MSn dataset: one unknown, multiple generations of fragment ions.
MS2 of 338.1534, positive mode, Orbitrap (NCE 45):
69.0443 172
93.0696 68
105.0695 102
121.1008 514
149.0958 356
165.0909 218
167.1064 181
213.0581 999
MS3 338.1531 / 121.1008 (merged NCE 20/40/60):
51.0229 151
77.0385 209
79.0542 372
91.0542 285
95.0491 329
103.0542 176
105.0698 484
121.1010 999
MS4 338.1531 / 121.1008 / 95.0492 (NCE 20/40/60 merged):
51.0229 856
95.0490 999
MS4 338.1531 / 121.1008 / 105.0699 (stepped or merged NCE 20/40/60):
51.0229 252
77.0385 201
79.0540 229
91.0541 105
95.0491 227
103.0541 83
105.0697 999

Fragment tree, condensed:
C16H24N3O3S+, minus C7H11N3O3S gives C9H13+, minus CH4 gives C8H9+
1. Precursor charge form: [M+H]+
2. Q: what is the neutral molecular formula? C16H23N3O3S
3. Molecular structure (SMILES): CCOc1ccc(S(=O)(=O)NCCCn2ccnc2)c(C)c1C
4. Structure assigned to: 4-ethoxy-N-[3-(1H-imidazol-1-yl)propyl]-2,3-dimethylbenzene-1-sulfonamide
